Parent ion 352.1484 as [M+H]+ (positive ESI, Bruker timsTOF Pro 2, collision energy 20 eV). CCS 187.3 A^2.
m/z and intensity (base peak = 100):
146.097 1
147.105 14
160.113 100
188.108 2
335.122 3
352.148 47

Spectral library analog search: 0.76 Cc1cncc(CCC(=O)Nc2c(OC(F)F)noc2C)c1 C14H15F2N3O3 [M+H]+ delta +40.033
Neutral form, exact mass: 351.1405
Formulas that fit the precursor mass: C20H21N3OS (+1.7 ppm), C9H21ClF3N7O2 (+4.0 ppm), C13H18FN9S (+6.1 ppm); 63 CHNOPSFCl formulas within 10 ppm
MolecularFormula: C20H21N3OS
Assign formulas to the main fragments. 160.113 C11H14N+, 147.105 C10H13N+
How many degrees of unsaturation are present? 12
Candidate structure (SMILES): C(=O)(CN1CCCc2cc(C)ccc21)Nc1sc2c(c1C#N)CCC2
